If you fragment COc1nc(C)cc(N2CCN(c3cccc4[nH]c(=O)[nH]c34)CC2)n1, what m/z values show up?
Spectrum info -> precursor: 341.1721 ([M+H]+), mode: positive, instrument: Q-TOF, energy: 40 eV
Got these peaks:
123.0562 (13), 152.0827 (51), 166.0981 (100), 173.0591 (6), 174.0668 (11), 175.0749 (15), 176.0828 (18), 178.0981 (39), 190.0981 (15), 192.1141 (31), 202.0981 (7), 341.1732 (31)
CCS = 188.8
